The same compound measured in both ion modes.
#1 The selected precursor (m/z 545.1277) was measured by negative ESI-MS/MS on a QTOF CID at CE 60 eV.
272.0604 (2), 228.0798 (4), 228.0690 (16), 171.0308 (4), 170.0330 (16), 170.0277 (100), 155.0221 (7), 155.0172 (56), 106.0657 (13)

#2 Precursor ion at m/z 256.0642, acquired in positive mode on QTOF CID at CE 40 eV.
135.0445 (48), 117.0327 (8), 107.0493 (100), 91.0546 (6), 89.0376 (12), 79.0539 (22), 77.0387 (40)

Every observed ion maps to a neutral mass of 273.0675 from 545.1277 as [2M-H]-; 273.0675 from 256.0642 as [M+H-H2O]+.
FORMULA: C11H15NO5S
FRAGMENTS: from the [2M-H]- precursor, 228.0690 C10H14NO3S-, 170.0277 C7H8NO2S-, 155.0172 C7H7O2S-
SMILES: Cc1ccc(C(=O)O)cc1S(=O)(=O)NCC(C)O
NAME: 3-[(2-hydroxypropyl)sulfamoyl]-4-methylbenzoic acid
